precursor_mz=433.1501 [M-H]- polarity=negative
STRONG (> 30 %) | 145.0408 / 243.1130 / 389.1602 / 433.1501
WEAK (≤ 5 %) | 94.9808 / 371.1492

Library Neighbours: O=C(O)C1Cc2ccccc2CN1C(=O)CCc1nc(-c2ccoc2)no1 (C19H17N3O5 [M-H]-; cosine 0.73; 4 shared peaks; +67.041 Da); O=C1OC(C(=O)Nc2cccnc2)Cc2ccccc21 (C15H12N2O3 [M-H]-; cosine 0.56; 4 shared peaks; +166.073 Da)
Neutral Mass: 434.1590
Formula: C23H22N4O5
Rdbe: 15
Class: Organoheterocyclic compounds > Diazanaphthalenes > Benzodiazines
Name: Tryptoquivaline Q
Smiles: CC1(C)NC2N(C1=O)c1ccccc1C2(O)CC(C(=O)O)n1cnc2ccccc2c1=O
Instrument: Orbitrap ID-X
Collision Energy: 20% (normalized)
